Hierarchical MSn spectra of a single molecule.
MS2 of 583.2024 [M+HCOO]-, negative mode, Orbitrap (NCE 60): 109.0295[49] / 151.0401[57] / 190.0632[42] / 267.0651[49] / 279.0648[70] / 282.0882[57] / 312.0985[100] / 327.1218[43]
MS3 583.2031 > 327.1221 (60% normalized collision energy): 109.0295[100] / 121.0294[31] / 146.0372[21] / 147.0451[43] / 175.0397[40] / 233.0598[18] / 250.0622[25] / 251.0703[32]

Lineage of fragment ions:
C27H35O14- -(C8H16O9)-> C19H19O5-
FORMULA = C26H34O12
CLASS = Lignans, neolignans and related compounds > Lignan glycosides
NP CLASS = Shikimates and Phenylpropanoids > Lignans
SMILES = COc1cc(C(O)C2COC(c3ccc(OC4OC(CO)C(O)C(O)C4O)c(OC)c3)C2CO)ccc1O
NAME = challenge-125
